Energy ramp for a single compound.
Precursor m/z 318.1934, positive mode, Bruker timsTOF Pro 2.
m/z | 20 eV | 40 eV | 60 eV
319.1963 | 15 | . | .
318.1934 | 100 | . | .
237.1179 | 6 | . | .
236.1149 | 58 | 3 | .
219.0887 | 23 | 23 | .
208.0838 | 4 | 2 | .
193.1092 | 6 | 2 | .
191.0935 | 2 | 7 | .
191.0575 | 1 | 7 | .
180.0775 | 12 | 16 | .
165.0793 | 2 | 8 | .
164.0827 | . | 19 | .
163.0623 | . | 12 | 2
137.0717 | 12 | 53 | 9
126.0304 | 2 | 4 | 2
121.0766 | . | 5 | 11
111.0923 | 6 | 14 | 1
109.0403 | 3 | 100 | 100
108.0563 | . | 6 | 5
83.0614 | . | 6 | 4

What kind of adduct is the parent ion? [M+H]+. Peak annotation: 236.1149 C10H14N5O2+; 219.0887 C10H11N4O2+; 180.0775 C8H10N3O2+; 164.0827 C8H10N3O+; 163.0623 C7H7N4O+; 111.0923 C6H11N2+. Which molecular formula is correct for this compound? C16H23N5O2. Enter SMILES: CCn1nc(C)cc1-c1nc(CC(=O)NC2CCCCC2)no1. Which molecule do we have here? N-cyclohexyl-2-[5-(1-ethyl-3-methyl-1H-pyrazol-5-yl)-1,2,4-oxadiazol-3-yl]acetamide.
